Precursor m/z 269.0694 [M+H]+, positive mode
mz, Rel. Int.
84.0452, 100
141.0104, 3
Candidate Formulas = C8H14FN2O5P (-1.2 ppm), C12H13ClN2O3 (+2.4 ppm), C10H15ClF2N2S (+3.2 ppm), C10H10ClFN6 (-6.8 ppm), C7H13ClF4N2O2 (+7.3 ppm); 31 CHNOPSFCl formulas within 10 ppm
Formula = C12H13ClN2O3
Fragments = 141.0104 C7H6ClO+, 84.0452 C4H6NO+
Smiles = O=C(COc1ccc(Cl)cc1)NC1CNC(=O)C1
Name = 2-(4-chlorophenoxy)-N-(5-oxopyrrolidin-3-yl)acetamide
Instrument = Bruker timsTOF Pro 2
Collision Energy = 20 eV
